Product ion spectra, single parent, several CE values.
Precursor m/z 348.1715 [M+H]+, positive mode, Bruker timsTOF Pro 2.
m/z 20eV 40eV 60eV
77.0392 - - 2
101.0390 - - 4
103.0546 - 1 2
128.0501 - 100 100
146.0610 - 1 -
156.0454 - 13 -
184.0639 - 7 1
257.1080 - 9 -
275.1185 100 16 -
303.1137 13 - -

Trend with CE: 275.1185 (C18H15N2O+) dominant early, 128.0501 (C9H6N+) dominant late.
fragments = 303.1137 C19H15N2O2+, 275.1185 C18H15N2O+, 156.0454 C10H6NO+, 128.0501 C9H6N+
formula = C21H21N3O2
smiles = CN(C)C(=O)C(Cc1ccccc1)NC(=O)c1nccc2ccccc12
